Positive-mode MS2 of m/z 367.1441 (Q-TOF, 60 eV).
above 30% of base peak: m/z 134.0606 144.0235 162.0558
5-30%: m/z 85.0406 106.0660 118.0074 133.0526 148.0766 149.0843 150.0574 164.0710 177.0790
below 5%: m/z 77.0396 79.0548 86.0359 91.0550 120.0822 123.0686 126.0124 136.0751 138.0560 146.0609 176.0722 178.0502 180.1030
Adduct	[M+H]+
Formula	C16H22N4O4S
Smiles	c1cc(OC)c(OC)cc1NC(=O)C(C)Sc1nnc(O)n1CCC
